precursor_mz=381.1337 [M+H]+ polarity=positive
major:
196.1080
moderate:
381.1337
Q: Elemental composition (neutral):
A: C17H21ClN4O4
Q: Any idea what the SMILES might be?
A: COc1ccc(Cl)cc1NC(=O)CN1CCC2(CC1)NC(=O)N(C)C2=O
Q: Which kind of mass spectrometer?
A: Orbitrap ID-X
Q: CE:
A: NCE 30%
